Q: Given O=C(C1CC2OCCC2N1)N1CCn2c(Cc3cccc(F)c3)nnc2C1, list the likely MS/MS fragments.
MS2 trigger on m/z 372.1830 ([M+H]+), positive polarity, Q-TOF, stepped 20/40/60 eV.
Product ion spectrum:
372.185 (100), 233.121 (48), 112.077 (29), 94.066 (27), 261.116 (6), 190.079 (6), 231.105 (5), 109.046 (3)
